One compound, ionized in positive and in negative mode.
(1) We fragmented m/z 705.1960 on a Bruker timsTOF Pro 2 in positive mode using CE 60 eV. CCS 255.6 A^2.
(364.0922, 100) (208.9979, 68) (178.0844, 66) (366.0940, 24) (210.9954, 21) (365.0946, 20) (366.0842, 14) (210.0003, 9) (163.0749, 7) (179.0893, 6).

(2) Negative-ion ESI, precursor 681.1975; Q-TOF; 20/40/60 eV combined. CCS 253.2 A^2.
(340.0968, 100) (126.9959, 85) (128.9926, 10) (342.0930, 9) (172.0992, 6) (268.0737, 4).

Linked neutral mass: 341.1034 from 705.1960 as [2M+Na]+; 341.1024 from 681.1975 as [2M-H]-
Question: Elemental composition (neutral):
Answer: C16H20ClNO5
Question: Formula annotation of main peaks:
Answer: from the [2M-H]- precursor, 340.0968 C16H19ClNO5-; 268.0737 C13H15ClNO3-; 172.0992 C8H14NO3-; 126.9959 C6H4ClO-
Question: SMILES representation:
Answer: O=C(O)CCN(C(=O)COc1ccccc1Cl)C1CCOCC1
Question: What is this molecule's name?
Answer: 3-[2-(2-chlorophenoxy)-N-(oxan-4-yl)acetamido]propanoic acid
